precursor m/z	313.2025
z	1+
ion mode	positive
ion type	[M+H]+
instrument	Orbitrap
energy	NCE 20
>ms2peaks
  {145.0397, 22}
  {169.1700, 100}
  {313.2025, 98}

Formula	C18H24N4O
Name	1-CYCLOHEXYL-4-{1H-PYRROLO[2,3-B]PYRIDINE-3-CARBONYL}PIPERAZINE
Smiles	O=C(c1c[nH]c2ncccc12)N1CCN(C2CCCCC2)CC1
